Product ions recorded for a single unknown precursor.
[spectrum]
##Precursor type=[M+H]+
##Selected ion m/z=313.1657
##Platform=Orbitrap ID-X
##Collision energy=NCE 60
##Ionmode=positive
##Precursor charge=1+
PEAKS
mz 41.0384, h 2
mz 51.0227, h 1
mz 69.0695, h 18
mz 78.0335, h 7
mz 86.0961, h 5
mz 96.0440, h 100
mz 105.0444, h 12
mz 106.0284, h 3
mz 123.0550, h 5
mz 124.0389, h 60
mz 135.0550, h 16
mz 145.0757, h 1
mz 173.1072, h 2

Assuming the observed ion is [M+H]+, M is 313.1657 - 1.0073 = 312.1584 Da.
17 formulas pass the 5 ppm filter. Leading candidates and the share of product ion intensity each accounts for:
C17H20N4O2 -0.6 ppm, 100%
C10H17FN10O +4.3 ppm, 74%
C14H21FN4O3 -4.3 ppm, 100%
Equal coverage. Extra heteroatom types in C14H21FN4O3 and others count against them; C17H20N4O2 stands (-0.6 ppm, RDBE 10).
Fragment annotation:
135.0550 C7H7N2O+, loss of C10H14N2O
105.0444 C6H5N2+, loss of C11H16N2O2
96.0440 C5H6NO+, loss of C12H15N3O
78.0335 C5H4N+, loss of C12H17N3O2
69.0695 C5H9+, loss of C12H12N4O2
Spectrum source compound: O=C(NCCCCCNC(=O)c1ccccn1)c1ccccn1, C17H20N4O2.
